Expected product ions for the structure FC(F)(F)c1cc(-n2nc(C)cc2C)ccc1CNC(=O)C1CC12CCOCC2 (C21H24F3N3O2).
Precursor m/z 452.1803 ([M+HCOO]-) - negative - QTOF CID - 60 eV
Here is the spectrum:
**+++ over 30%** 239.0804 [C12H10F3N2-] 228.0976 199.0671 [C12H8FN2-] 316.1491
**++ 5 to 30%** 228.0920 [C13H11FN3-] 236.0821 316.1413 81.0458 [C4H5N2-] 288.1529 68.9951 [CF3-] 288.1587
